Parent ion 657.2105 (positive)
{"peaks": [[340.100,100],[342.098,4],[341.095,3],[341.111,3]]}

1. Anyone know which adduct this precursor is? [2M+Na]+
2. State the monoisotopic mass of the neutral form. 317.1097
3. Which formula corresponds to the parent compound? C14H20FNO4S
4. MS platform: Bruker timsTOF Pro 2
5. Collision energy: 20 eV
6. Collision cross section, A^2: 254.7
